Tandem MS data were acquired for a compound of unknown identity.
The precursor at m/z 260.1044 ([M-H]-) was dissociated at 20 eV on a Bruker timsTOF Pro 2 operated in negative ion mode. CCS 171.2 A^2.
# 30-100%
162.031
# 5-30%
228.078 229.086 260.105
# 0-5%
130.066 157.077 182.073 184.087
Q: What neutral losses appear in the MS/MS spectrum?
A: CH4O (methanol) to 228.078
Q: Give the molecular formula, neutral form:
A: C13H15N3O3
Q: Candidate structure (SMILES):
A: COCC(C)=CCn1c(-c2ccncc2)noc1=O
